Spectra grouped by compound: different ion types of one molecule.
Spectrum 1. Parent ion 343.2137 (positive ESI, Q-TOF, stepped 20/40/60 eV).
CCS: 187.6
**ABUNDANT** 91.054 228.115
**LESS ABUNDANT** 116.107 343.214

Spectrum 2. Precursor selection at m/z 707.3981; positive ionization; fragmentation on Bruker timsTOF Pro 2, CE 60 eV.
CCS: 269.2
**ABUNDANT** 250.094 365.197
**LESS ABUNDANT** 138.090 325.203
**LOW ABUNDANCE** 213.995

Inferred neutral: 342.2064 from 343.2137 as [M+H]+; 342.2044 from 707.3981 as [2M+Na]+
1. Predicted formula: C19H26N4O2
2. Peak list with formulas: from the [M+H]+ precursor, 228.115 C13H14N3O+, 116.107 C6H14NO+, 91.054 C7H7+
3. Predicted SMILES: CC1CCN(C(=O)NCCc2nccn2Cc2ccccc2)C1CO
